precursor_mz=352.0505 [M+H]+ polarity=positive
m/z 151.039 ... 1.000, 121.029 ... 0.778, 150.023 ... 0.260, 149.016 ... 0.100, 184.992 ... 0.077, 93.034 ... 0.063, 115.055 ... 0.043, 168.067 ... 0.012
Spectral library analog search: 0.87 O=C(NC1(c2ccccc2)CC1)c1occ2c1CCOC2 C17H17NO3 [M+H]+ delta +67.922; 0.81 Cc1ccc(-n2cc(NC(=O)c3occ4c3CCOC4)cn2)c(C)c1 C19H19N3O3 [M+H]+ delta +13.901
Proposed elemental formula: C17H15Cl2NO3
What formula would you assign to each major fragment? 184.992 C9H7Cl2+, 151.039 C8H7O3+, 150.023 C9H7Cl+, 149.016 C9H6Cl+, 121.029 C7H5O2+
Substructure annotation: amide, benzene ring, furan, aryl chloride
Give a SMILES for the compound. O=C(NC1(c2c(Cl)cccc2Cl)CC1)c1occ2c1CCOC2
Identify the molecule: N-[1-(2,6-dichlorophenyl)cyclopropyl]-4H,6H,7H-furo[3,4-c]pyran-1-carboxamide
MS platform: Bruker timsTOF Pro 2
Energy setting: 40 eV
Collision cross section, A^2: 177.8
